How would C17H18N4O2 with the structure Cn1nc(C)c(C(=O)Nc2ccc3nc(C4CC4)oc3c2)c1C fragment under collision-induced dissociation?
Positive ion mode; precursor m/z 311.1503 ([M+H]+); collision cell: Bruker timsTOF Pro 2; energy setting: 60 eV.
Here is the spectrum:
strong (>30%): 137.071 [C7H9N2O+]
medium (5-30%): 78.034 [C5H4N+] 80.050 [C5H6N+] 106.029 [C6H4NO+] 111.092 [C6H11N2+] 145.076 [C9H9N2+] 173.034 [C9H5N2O2+] 201.066 [C11H9N2O2+]
weak (<5%): 79.055 145.040 [C8H5N2O+] 173.071 [C10H9N2O+] 175.087 [C10H11N2O+]
